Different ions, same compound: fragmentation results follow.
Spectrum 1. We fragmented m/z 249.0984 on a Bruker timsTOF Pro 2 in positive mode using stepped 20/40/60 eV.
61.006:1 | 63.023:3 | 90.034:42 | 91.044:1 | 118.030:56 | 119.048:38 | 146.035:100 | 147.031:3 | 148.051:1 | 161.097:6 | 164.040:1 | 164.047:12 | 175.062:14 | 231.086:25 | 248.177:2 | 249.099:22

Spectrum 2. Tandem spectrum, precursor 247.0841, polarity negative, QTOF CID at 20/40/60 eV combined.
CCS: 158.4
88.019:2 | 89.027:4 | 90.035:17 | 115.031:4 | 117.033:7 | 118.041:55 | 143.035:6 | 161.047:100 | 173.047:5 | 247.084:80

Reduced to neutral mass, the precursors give 248.0911 from 249.0984 as [M+H]+, 248.0914 from 247.0841 as [M-H]-.
1. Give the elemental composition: C11H12N4O3
2. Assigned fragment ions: from the [M-H]- precursor, 173.047 C8H5N4O-, 161.047 C7H5N4O-, 143.035 C7H3N4-, 118.041 C6H4N3-
3. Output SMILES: CC(CNC(=O)c1ccc2[nH]nnc2c1)C(=O)O
